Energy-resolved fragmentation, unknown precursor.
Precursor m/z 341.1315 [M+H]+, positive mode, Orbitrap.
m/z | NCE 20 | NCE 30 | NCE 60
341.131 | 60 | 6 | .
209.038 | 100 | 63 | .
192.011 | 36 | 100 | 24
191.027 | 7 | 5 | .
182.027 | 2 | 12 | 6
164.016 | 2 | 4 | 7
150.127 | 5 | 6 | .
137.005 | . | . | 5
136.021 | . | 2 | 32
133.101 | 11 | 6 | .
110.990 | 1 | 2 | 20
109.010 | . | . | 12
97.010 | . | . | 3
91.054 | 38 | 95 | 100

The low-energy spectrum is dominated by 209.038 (C9H9N2O2S+), the high-energy spectrum by 91.054 (C7H7+).
fragments	209.038 C9H9N2O2S+; 192.011 C9H6NO2S+; 136.021 C7H6NS+; 133.101 C10H13+; 91.054 C7H7+
formula	C19H20N2O2S
smiles	CC(CCc1ccccc1)NC(=O)Cc1cc(-c2cccs2)on1
